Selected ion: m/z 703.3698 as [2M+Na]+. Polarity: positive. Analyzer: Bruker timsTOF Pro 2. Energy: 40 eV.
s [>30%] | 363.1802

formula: C19H24N4O2
rdbe: 10
